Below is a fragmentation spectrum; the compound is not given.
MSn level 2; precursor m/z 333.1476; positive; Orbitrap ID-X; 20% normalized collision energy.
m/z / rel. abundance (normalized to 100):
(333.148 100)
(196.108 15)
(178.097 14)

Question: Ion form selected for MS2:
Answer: [M+H]+
Question: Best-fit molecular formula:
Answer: C17H21ClN4O
Question: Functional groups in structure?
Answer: amide, tertiary amine, benzene ring, pyrrolidine, pyrazole, aryl chloride
Question: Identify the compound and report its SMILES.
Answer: CN1CCCC1c1cc(C(=O)NCCc2ccc(Cl)cc2)n[nH]1
